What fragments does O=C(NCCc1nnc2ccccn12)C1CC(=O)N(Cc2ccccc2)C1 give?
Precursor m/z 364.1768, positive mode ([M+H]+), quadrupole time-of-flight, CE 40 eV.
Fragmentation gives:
strong (>30%): 146.072 91.055 163.098
medium (5-30%): 245.104 134.072 364.178 236.119 217.110 93.045
weak (<5%): 257.104 94.053
Ion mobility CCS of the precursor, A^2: 176.8
